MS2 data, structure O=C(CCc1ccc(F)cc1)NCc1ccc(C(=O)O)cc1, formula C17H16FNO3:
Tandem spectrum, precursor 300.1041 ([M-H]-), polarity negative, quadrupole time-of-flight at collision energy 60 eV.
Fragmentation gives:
strong (>30%): 95.0298 [C6H4F-] 121.0456 [C8H6F-] 166.0688 [C9H9FNO-]
medium (5-30%): 77.0392 [C6H5-] 101.0394 [C8H5-] 149.0411 [C9H6FO-]
